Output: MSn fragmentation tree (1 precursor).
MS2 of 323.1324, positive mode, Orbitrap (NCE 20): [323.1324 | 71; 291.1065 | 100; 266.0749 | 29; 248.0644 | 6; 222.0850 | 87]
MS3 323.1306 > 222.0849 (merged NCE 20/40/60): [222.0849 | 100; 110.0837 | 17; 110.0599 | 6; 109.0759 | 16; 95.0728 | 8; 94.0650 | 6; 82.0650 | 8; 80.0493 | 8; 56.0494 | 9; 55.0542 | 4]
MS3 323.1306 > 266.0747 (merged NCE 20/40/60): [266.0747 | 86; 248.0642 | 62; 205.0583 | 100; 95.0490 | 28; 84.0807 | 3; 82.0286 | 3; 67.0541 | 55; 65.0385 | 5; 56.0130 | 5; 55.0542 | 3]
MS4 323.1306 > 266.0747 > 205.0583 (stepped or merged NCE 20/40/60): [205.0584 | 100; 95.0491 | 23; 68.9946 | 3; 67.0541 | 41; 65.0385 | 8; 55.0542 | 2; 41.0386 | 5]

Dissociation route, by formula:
C12H18F3N4O3+ -(C4H7NO2)-> C8H11F3N3O+
{"adduct": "[M+H]+", "formula": "C12H17F3N4O3", "smiles": "COCCNC(=O)N1CCC(c2nnc(C(F)(F)F)o2)CC1"}
